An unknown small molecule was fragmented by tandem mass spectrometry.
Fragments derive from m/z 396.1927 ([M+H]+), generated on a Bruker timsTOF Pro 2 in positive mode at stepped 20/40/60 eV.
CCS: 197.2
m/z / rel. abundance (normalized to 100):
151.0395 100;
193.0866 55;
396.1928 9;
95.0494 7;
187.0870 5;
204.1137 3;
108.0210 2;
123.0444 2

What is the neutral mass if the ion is [M+H]+? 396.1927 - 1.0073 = 395.1854 Da.
Elemental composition C22H25N3O4 (+2.3 ppm, RDBE 12), picked from 81 formulas within 10 ppm.
Fragment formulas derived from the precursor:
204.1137 C11H14N3O+, loss of C11H12O3
193.0866 C11H13O3+, loss of C11H13N3O
187.0870 C11H11N2O+, loss of C11H15NO3
151.0395 C8H7O3+, loss of C14H19N3O
95.0494 C6H7O+, loss of C16H19N3O3
Pieces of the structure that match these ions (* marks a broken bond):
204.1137 *NC(C)Cn1ncc2ccccc2c1=O
193.0866 *C(=O)c1ccc(OC)cc1OC(C)C
187.0870 *C(C)Cn1ncc2ccccc2c1=O
151.0395 *Oc1cc(OC)ccc1C(*)=O
Correct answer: COc1ccc(C(=O)NC(C)Cn2ncc3ccccc3c2=O)c(OC(C)C)c1 with formula C22H25N3O4
